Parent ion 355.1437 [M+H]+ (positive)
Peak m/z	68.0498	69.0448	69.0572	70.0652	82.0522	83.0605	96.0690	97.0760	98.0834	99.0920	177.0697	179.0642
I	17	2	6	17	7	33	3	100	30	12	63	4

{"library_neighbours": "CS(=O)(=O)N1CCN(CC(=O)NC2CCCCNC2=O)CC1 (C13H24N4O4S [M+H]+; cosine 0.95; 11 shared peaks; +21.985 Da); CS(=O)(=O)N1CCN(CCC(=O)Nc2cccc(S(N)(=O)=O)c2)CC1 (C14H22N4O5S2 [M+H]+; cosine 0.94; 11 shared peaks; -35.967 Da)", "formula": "C15H22N4O4S", "fragments": "98.0834 C5H10N2+, 97.0760 C5H9N2+, 83.0605 C4H7N2+", "groups": "amide; tertiary amine; sulfonamide; benzene ring; piperazine", "smiles": "C(C(=O)Nc1cccc(C(=O)NC)c1)N1CCN(S(C)(=O)=O)CC1", "instrument": "Bruker timsTOF Pro 2", "collision_energy": "60 eV", "ccs": "187.7"}
